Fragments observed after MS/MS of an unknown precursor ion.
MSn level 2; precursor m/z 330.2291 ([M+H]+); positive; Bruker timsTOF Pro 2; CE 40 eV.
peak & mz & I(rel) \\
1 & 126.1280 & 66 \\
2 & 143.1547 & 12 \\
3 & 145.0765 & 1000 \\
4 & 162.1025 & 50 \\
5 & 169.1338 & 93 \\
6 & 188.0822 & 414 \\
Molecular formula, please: C18H27N5O
Molecular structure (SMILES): n1(C)c(CNC(=O)NCCC2CCN(C)CC2)nc2ccccc21
